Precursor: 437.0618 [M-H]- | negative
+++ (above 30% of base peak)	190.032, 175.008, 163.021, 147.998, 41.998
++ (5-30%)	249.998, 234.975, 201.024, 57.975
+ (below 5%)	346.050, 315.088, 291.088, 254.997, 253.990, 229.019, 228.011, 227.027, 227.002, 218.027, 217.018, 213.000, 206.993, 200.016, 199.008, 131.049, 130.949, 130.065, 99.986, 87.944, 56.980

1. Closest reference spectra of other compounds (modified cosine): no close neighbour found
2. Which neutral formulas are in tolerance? C17H14Cl2F2N8 (+1.0 ppm), C12H24FN2O8PS2 (-1.1 ppm), C22H18N2O4S2 (-3.9 ppm); 169 CHNOPSFCl formulas within 5 ppm
3. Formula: C22H18N2O4S2
4. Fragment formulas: 190.032 C10H8NOS-, 163.021 C9H7OS-, 41.998 CNO-
5. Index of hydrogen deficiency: 15
6. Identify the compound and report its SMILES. COc1ccc(C2c3sc(=O)[nH]c3SC3C(=O)N(c4ccc(C)cc4)C(=O)C32)cc1
7. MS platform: Orbitrap ID-X
8. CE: NCE 60%
